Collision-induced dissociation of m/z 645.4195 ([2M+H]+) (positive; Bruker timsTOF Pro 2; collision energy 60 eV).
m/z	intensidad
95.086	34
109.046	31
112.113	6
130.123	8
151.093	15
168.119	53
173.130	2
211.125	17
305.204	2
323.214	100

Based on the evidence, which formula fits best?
C18H27FN2O2
Key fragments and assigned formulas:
130.123 C7H16NO+, 112.113 C7H14N+, 95.086 C7H11+
Determine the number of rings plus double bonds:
6
Identify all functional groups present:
alcohol, urea, benzene ring, aryl fluoride
What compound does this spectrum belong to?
3-[4-(3-fluorophenyl)butan-2-yl]-1-[(1s,4s)-4-(hydroxymethyl)cyclohexyl]urea
Proposed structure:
CC(CCc1cccc(F)c1)NC(=O)NC1CCC(CO)CC1
